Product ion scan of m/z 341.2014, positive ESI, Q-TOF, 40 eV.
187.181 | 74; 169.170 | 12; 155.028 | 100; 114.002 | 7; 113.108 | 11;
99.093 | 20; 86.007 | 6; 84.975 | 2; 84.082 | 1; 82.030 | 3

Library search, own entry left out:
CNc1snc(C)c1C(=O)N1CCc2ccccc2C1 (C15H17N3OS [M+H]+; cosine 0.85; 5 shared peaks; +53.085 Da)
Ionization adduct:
[M+H]+
Candidate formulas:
C24H24N2 (+0.5 ppm), C11H23F3N8O (-1.7 ppm), C16H28N4O2S (+2.4 ppm), C12H28N4O7 (-4.9 ppm), C19H30FO2P (-7.7 ppm); 34 CHNOPSFCl formulas within 10 ppm
Based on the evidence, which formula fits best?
C16H28N4O2S
Calculated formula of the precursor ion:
C16H29N4O2S+
Exercise: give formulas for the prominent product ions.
187.181 C10H23N2O+, 169.170 C10H21N2+, 155.028 C6H7N2OS+, 113.108 C6H13N2+, 99.093 C5H11N2+
Anyone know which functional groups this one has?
amide; alcohol; tertiary amine; piperazine
What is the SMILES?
O=C(c1c(C)nsc1NC)N1CCN(CC(O)C(C)(C)C)CC1
